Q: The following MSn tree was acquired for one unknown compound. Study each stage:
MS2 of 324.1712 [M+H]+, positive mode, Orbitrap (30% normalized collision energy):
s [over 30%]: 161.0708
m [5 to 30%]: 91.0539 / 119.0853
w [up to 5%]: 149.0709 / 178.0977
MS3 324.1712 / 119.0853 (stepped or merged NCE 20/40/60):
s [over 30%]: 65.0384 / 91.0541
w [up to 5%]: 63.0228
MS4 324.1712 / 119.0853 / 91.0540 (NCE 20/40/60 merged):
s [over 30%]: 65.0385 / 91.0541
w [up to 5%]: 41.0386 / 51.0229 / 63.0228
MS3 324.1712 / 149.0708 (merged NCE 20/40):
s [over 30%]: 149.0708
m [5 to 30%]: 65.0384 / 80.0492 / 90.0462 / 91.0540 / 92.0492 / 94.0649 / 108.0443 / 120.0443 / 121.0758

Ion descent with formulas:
C19H22N3O2+, minus C10H11N3O2 gives C9H11+, minus C2H4 gives C7H7+
C19H22N3O2+, minus C11H13NO gives C8H9N2O+
1. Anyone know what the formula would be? C19H21N3O2
2. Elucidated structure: C(NC(=O)C(CC)c1ccccc1)c1cc(-c2ccco2)n(C)n1
